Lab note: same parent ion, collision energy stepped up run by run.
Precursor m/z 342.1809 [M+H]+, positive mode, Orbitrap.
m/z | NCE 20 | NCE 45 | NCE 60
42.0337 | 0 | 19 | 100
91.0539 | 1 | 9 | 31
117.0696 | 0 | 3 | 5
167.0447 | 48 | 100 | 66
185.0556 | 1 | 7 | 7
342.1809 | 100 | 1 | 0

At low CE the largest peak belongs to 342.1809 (C19H24N3O3+); by high CE, 42.0337 (C2H4N+) is largest.
{"fragments": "167.0447 C7H7N2O3+; 91.0539 C7H7+; 42.0337 C2H4N+", "formula": "C19H23N3O3", "smiles": "COc1ncnc(OC)c1C(=O)N1CCC(Cc2ccccc2)CC1"}
